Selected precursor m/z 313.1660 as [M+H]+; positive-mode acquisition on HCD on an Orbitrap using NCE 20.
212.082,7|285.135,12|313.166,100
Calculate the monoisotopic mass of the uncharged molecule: 312.1586
Formulas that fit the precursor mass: C8H22FN8O2P (0.0 ppm), C17H20N4O2 (+0.3 ppm), C12H23F3N4S (-2.7 ppm), C12H21ClN8 (+3.1 ppm), C15H25N2O3P (-5.0 ppm); 16 CHNOPSFCl formulas within 5 ppm
Empirical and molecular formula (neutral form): C17H20N4O2
Fragment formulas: 285.135 C15H17N4O2+
Annotated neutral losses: C2H4 (ethylene) to 285.135
What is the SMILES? CCOc1ccc(-n2nc3c(OCC)nnc(C)c3c2C)cc1
